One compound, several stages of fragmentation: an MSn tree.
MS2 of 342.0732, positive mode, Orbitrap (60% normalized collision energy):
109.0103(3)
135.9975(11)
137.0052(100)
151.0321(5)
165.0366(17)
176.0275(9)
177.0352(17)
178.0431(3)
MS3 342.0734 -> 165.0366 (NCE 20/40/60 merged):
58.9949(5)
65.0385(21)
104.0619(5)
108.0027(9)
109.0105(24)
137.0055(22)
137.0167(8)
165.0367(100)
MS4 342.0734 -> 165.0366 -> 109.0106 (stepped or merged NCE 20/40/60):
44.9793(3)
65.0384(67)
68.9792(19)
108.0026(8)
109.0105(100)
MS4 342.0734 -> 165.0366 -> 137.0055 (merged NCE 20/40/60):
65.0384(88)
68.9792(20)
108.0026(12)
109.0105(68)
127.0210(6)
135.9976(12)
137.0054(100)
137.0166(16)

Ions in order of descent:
C17H16N3OS2+ -(C8H7N3S)-> C9H9OS+ -(C3H4O)-> C6H5S+
C17H16N3OS2+ -(C8H7N3S)-> C9H9OS+ -(C2H4)-> C7H5OS+
The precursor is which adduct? [M+H]+
MolecularFormula: C17H15N3OS2
Report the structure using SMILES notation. CCSc1ccc(C(=O)Nc2nc(-c3cccnc3)cs2)cc1
